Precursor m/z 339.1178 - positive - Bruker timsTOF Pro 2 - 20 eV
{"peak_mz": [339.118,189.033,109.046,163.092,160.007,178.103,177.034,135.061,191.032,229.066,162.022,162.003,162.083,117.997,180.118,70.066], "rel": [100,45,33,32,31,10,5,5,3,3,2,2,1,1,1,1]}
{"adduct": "[M+H]+", "formula": "C16H19FN2O3S", "precursor_ion": "C16H20FN2O3S+", "rdbe": "8", "smiles": "Cc1noc(C)c1S(=O)(=O)N1CCCC1Cc1ccc(F)cc1"}
